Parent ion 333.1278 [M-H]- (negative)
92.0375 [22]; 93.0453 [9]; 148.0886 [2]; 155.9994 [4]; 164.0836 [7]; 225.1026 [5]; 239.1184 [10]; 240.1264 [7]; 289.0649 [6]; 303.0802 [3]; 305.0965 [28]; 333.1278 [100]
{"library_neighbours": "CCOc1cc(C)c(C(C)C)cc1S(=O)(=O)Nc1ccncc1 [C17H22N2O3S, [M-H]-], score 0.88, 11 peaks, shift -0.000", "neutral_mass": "334.1351", "formula": "C17H22N2O3S", "rdbe": "8", "groups": "sulfonamide; benzene ring; pyridine", "smiles": "CCOc1ccc(C(C)(C)C)cc1S(=O)(=O)Nc1ccncc1", "instrument": "Orbitrap ID-X", "collision_energy": "merged NCE 20/45/60"}
